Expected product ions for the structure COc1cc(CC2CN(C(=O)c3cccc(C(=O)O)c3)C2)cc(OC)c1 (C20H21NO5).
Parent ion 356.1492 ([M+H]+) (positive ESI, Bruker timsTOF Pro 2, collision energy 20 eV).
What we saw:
major (above 30% of base peak): 149.024. moderate (5-30%): 191.107, 338.140, 356.150, 177.092, 189.092. minor (below 5%): 308.129.
